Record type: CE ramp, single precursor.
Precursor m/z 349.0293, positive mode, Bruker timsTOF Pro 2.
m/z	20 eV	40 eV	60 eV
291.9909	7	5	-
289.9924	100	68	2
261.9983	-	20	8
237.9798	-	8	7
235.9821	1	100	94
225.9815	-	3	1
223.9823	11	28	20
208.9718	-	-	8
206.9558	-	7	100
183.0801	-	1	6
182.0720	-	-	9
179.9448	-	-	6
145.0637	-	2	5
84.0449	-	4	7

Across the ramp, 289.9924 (C12H9BrN3O+) is the base peak at the low end and 206.9558 (C8H4BrN2+) at the high end.
- How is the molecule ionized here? [M+H]+
- Write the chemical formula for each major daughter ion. 289.9924 C12H9BrN3O+; 261.9983 C11H9BrN3+; 235.9821 C9H7BrN3+; 223.9823 C8H7BrN3+; 206.9558 C8H4BrN2+
- Which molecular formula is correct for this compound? C14H13BrN4O2
- Propose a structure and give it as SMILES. CC(=O)N1CC(C(=O)Nc2ccc3cc(Br)cnc3n2)C1
- Name: 1-acetyl-N-(6-bromo-1,8-naphthyridin-2-yl)azetidine-3-carboxamide
